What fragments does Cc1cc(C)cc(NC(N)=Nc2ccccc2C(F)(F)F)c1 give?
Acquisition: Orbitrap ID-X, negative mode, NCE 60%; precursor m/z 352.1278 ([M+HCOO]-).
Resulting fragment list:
44.998 (40), 120.025 (2), 120.081 (3), 125.014 (3), 140.031 (3), 145.021 (3), 145.077 (100), 160.038 (19), 165.027 (4), 185.033 (43)
